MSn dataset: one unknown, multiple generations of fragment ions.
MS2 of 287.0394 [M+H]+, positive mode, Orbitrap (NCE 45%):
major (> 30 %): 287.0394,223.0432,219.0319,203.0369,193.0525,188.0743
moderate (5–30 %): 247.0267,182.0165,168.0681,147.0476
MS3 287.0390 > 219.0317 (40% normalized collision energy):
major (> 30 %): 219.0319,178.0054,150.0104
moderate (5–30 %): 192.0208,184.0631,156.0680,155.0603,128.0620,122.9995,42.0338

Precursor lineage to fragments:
C12H10ClF2N2O2+ -(CH2F2O)-> C11H8ClN2O+
- What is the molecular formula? C12H9ClF2N2O2
- Name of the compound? 1-(3-chlorophenyl)-5-(difluoromethyl)-3-methyl-1H-pyrazole-4-carboxylic acid
- Structure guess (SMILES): Cc1nn(-c2cccc(Cl)c2)c(C(F)F)c1C(=O)O
